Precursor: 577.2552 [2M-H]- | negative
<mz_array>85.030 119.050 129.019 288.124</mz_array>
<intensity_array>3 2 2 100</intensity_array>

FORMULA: C16H19NO4
SMILES: CC1CN(C(=O)C2CC2C(=O)O)CC(c2ccccc2)O1
INSTRUMENT: Bruker timsTOF Pro 2
COLLISION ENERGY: 20/40/60 eV combined
CCS: 234.4
